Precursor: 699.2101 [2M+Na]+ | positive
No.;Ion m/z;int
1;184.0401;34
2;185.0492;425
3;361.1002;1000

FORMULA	C16H19FN2O3S
FRAGMENTS	184.0401 C6H11NNaO2S+
SMILES	c1(F)cccc(-c2nc(CS(=O)CC(=O)NCC(C)C)co2)c1
NAME	2-{[2-(3-fluorophenyl)-1,3-oxazol-4-yl]methanesulfinyl}-N-(2-methylpropyl)acetamide
INSTRUMENT	Bruker timsTOF Pro 2
COLLISION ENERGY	40 eV
CCS	271.0
